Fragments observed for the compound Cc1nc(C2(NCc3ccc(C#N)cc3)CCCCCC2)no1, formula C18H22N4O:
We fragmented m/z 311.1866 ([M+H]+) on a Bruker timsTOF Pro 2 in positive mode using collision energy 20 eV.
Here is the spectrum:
mz,intensity,formula
95.0863,5,C7H11+
116.0505,10,C8H6N+
133.0769,10,C8H9N2+
137.1081,62,C8H13N2+
179.1185,36,C10H15N2O+
227.1552,100,C15H19N2+
311.1868,4,C18H23N4O+
